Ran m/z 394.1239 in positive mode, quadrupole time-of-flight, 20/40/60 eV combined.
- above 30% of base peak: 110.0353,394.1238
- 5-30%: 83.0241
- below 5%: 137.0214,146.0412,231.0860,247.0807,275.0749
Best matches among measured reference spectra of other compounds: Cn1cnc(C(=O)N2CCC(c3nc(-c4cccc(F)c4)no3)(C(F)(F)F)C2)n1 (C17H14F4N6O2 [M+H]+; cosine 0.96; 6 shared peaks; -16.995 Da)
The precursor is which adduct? [M+H]+
What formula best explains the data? C16H14F3N7O2
Give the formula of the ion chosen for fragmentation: C16H15F3N7O2+
Determine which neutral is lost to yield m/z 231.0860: C7H5N3O2
Enter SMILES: Cn1cnc(C(=O)N2CCC(c3nc(-c4ccccn4)no3)(C(F)(F)F)C2)n1
